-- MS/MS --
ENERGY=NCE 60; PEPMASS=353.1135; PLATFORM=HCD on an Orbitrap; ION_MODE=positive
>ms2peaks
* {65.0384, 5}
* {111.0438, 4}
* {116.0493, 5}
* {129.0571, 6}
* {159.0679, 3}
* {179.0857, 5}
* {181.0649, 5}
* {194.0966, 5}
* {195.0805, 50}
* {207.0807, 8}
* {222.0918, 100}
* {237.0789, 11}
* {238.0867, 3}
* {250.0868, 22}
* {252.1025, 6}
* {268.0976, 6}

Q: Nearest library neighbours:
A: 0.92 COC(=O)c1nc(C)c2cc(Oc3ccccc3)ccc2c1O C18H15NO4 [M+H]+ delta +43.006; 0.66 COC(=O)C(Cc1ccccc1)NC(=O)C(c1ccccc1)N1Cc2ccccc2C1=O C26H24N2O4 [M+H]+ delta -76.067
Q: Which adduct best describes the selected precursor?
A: [M+H]+
Q: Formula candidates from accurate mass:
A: C13H21ClF4O4 (-0.6 ppm), C19H16N2O5 (+0.9 ppm), C15H20F3O4P (+3.1 ppm), C20H17FN2OS (+4.7 ppm); 48 CHNOPSFCl formulas within 5 ppm
Q: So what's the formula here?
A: C19H16N2O5
Q: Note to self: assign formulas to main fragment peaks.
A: 252.1025 C16H14NO2+, 250.0868 C16H12NO2+, 238.0867 C15H12NO2+, 237.0789 C15H11NO2+, 222.0918 C15H12NO+, 194.0966 C14H12N+, 129.0571 C9H7N+, 65.0384 C5H5+
Q: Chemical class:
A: Carboxylic acids and derivatives / Amino acids, peptides, and analogues
Q: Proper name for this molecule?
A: Roxadustat
Q: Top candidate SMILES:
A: Cc1nc(C(=O)NCC(=O)O)c(O)c2ccc(Oc3ccccc3)cc12
